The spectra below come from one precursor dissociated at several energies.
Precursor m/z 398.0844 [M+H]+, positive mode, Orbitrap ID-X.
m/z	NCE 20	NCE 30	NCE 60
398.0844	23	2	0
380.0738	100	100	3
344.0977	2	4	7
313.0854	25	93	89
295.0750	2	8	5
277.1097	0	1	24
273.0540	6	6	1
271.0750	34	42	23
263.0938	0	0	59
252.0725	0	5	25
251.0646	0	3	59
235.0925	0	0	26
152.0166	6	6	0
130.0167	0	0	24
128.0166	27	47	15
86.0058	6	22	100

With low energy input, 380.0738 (C19H15ClN5S+) is the prominent product ion; with high energy input, 86.0058 (C3H4NS+) is.
Q: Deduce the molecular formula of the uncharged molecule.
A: C19H16ClN5OS
Q: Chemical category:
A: Organonitrogen compounds / Amines
Q: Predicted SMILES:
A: CC(O)(C#Cc1ccc2c(c1)N(c1nc(N)ncc1Cl)CC2)c1nccs1
